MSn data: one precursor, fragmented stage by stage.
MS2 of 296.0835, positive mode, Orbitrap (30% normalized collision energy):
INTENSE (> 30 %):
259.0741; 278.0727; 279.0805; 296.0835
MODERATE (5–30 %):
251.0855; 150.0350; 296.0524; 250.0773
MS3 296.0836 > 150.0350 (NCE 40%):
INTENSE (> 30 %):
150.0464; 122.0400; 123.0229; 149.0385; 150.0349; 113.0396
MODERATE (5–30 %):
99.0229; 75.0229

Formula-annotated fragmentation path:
C16H11FN3O2+ -(C8H6N2O)-> C8H5FNO+
Adduct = [M+H]+
Formula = C16H10FN3O2
Smiles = N(=O)c1c(-c2c(O)[nH]c3ccc(F)cc23)[nH]c2ccccc12
Name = 5'-fluoroindirubinoxime
